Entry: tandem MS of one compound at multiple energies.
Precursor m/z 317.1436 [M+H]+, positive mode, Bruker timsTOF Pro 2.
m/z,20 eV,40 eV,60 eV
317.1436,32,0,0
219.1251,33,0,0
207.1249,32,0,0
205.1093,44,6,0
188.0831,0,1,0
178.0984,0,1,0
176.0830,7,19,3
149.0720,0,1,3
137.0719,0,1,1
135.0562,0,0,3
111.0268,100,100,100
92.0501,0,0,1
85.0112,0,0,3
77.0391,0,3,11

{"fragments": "219.1251 C11H15N4O+, 207.1249 C10H15N4O+, 205.1093 C10H13N4O+, 176.0830 C9H10N3O+, 111.0268 C6H7S+", "formula": "C16H20N4OS", "smiles": "Cc1ccsc1CN(C)Cc1nc(N)c2c(C)c(C)oc2n1", "name": "5,6-dimethyl-2-({methyl[(3-methylthiophen-2-yl)methyl]amino}methyl)furo[2,3-d]pyrimidin-4-amine"}
